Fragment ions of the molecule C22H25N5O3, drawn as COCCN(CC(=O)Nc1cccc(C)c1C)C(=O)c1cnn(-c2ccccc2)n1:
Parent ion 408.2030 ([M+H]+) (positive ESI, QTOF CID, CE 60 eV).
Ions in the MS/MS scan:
short (below 5%)	145.0410	144.0570 [C8H6N3+]	117.0416	77.0390 [C6H5+]	107.0842 [C8H11+]
medium (5-30%)	117.0464	89.0351	116.0484 [C8H6N+]	117.0544
tall (above 30% of base peak)	172.0513 [C9H6N3O+]
Collision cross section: 288.6
